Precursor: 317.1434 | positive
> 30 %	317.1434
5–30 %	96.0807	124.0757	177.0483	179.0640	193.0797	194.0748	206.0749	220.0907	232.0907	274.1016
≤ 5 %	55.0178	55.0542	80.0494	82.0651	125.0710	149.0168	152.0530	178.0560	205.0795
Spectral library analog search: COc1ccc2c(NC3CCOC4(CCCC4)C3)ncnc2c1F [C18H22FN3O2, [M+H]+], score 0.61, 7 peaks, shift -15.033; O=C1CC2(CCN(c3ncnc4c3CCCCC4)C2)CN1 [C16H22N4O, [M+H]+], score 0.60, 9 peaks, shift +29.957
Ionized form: [M+H]+
Candidate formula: C16H20N4OS
Precursor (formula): C16H21N4OS+
Structure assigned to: 2-{2-ethyl-7-methylthieno[3,2-d]pyrimidin-4-yl}-octahydropyrrolo[1,2-a]pyrazin-6-one
Resolved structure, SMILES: c1(N2CCN3C(=O)CCC3C2)nc(CC)nc2c(C)csc12
Instrument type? Orbitrap ID-X
CE: stepped or merged NCE 20/45/60
